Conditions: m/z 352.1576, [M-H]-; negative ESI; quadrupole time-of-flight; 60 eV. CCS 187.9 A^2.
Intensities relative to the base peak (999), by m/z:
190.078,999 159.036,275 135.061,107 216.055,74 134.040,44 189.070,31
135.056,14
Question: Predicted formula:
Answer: C19H20FN5O
Question: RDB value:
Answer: 12
Question: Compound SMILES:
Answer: Cc1n[nH]c(NC(=O)C2CCn3c(cnc3C)C2)c1-c1cccc(F)c1
